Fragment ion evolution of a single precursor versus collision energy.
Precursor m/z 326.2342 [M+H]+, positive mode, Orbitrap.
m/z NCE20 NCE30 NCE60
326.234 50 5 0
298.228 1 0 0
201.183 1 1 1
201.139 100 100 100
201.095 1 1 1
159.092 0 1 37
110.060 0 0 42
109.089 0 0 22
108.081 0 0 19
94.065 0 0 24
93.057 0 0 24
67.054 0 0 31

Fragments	201.139 C13H17N2+; 159.092 C10H11N2+; 109.089 C7H11N+; 108.081 C7H10N+; 94.065 C6H8N+; 93.057 C6H7N+; 67.054 C5H7+
Formula	C19H27N5
Smiles	CC(C)(C)c1cn(C2CC3CCC(C2)N3Cc2ccccn2)nn1
